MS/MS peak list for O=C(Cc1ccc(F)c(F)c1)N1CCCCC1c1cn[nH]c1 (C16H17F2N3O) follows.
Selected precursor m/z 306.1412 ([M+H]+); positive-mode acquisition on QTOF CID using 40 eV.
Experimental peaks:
Large (> 30 %): m/z 81.0455; 84.0814; 107.0613; 127.0360; 135.0923
Medium (5–30 %): m/z 80.0501; 108.0813; 123.0923; 152.1188
Small (≤ 5 %): m/z 91.0548; 93.0577; 94.0657; 95.0611; 120.0681
